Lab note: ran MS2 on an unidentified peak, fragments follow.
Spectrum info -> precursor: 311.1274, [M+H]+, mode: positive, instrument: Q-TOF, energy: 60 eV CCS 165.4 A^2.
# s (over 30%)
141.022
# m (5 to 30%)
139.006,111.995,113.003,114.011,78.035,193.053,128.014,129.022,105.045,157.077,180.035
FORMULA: C14H19ClN4O2
SMILES: COCCN1C(=O)NC2CN(c3ccncc3Cl)CCC21
